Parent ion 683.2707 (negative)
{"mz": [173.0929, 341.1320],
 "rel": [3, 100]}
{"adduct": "[2M-H]-", "formula": "C16H20F2N2O4", "precursor_ion": "C32H39F4N4O8-", "fragments": "341.1320 C16H19F2N2O4-", "smiles": "c1(F)ccc(F)c(CCC(=O)N2CC(O)C(N(C)CC(=O)O)C2)c1", "instrument": "Bruker timsTOF Pro 2", "collision_energy": "40 eV", "ccs": "254.0"}
